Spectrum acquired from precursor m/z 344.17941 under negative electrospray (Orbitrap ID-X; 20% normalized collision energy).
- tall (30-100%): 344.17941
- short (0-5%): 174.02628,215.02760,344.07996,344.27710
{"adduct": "[M-H]-", "candidate_formulas": "C17H29FNO3P (-0.6 ppm), C11H23N9O4 (-1.8 ppm), C10H27N5O8 (+2.1 ppm), C19H27N3OS (-2.3 ppm); 19 CHNOPSFCl formulas within 5 ppm", "formula": "C19H27N3OS", "fragments": "215.02760 C11H7N2OS-", "rdbe": "8", "groups": "amide; thioether; benzene ring; imidazole", "smiles": "C(C)(C)(C)CC(C)(C)NC(=O)CSc1ncc(-c2ccccc2)[nH]1"}
